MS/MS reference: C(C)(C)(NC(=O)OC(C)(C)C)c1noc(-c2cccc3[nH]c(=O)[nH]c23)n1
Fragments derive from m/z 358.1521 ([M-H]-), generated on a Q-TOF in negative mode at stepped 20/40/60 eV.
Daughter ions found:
Tall [over 30%]: 200.034,358.153,157.028
Medium [5 to 30%]: 132.033,129.033,159.021,241.074,258.101,302.089,284.080
Short [up to 5%]: 133.040,131.025,183.032
